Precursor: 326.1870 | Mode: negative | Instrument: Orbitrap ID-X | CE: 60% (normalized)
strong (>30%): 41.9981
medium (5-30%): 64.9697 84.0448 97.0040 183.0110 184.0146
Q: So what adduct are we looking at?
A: [M-H]-
Q: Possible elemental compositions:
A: C11H29N5O4S (+0.8 ppm), C19H25N3O2 (-1.2 ppm), C14H26ClN7 (+1.4 ppm), C14H25F4N3O (+2.8 ppm), C12H30FN5S2 (+4.9 ppm); 14 CHNOPSFCl formulas within 5 ppm
Q: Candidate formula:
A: C19H25N3O2
Q: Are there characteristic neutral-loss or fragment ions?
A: 41.9981 = cyanate
Q: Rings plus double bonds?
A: 9
Q: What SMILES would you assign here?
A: C1(CNC(=O)Nc2c(C)noc2CC)CCc2ccccc2CC1
